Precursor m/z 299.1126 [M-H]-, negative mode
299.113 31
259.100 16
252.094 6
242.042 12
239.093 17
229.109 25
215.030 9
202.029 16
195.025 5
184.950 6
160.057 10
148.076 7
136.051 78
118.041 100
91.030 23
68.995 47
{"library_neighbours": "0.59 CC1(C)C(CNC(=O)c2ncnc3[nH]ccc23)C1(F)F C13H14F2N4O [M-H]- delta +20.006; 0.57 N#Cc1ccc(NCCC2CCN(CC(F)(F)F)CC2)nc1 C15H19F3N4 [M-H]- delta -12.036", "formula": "C13H15F3N4O", "smiles": "CC(C)(C)C(NC(=O)c1ccnc2[nH]ncc12)C(F)(F)F", "instrument": "Orbitrap ID-X", "collision_energy": "NCE 45"}
